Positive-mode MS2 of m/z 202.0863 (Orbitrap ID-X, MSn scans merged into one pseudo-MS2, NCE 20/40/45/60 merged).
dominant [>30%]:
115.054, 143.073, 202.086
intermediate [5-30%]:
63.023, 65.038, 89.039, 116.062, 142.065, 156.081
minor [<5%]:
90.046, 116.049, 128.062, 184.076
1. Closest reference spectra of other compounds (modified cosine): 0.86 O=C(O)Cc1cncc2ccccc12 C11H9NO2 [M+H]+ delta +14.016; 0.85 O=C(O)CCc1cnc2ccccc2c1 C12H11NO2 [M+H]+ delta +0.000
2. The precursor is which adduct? [M+H]+
3. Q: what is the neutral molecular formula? C12H11NO2
4. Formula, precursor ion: C12H12NO2+
5. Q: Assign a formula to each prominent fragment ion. 156.081 C11H10N+, 143.073 C10H9N+, 142.065 C10H8N+
6. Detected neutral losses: CH2O2 (formic acid (or H2O + CO)) to 156.081, C2H4O2 (acetic acid) to 142.065
7. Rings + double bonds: 8
8. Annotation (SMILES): O=C(O)CCc1cncc2ccccc12
